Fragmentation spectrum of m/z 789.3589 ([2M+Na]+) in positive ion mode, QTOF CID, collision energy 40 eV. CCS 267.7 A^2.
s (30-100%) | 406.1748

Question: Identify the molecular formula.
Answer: C21H25N3O4
Question: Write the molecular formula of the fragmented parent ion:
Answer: C42H50N6NaO8+
Question: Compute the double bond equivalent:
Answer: 11
